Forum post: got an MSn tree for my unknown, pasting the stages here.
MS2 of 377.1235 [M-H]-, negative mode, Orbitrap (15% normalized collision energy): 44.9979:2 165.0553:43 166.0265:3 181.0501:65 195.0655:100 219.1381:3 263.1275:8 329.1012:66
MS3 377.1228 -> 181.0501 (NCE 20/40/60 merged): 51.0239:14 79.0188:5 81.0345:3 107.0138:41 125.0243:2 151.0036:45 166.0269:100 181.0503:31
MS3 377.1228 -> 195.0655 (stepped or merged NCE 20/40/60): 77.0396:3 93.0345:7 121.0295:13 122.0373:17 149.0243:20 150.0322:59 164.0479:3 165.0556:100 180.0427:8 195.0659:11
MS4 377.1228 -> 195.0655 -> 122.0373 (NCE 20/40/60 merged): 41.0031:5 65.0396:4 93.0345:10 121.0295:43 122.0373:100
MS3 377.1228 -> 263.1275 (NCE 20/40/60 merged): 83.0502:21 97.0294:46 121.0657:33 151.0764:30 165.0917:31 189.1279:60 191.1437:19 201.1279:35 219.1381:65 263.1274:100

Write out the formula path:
C19H21O8- -(C10H12O4)-> C9H9O4-
C19H21O8- -(C9H10O4)-> C10H11O4- -(C3H5O2)-> C7H6O2-
C19H21O8- -(C4H2O4)-> C15H19O4-
formula: C19H22O8
class: Lignans, neolignans and related compounds
smiles: COC(=O)c1ccc(OC(CO)C(O)c2ccc(O)c(OC)c2)c(OC)c1
